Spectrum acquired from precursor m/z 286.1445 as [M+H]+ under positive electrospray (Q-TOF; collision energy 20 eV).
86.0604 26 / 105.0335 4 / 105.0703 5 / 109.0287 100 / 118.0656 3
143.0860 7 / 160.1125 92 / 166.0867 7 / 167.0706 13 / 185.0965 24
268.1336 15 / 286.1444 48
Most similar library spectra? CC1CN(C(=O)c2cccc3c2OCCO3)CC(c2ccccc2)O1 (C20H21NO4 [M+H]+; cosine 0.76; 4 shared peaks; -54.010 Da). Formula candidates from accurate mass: C17H19NO3 (+2.6 ppm), C9H23N3O5S (+4.8 ppm), C8H24N5O2PS (-5.6 ppm), C9H24ClN5OS (-6.3 ppm), C10H24FN3OS2 (+9.6 ppm); 23 CHNOPSFCl formulas within 10 ppm. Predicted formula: C17H19NO3. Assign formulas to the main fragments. 268.1336 C17H18NO2+, 167.0706 C9H11O3+, 166.0867 C9H12NO2+, 160.1125 C11H14N+, 143.0860 C11H11+, 109.0287 C6H5O2+, 105.0703 C8H9+, 86.0604 C4H8NO+. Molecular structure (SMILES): Cc1ccc(C(=O)N2CC(C)OC(c3ccccc3)C2)o1. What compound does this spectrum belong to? 2-methyl-4-(5-methylfuran-2-carbonyl)-6-phenylmorpholine.
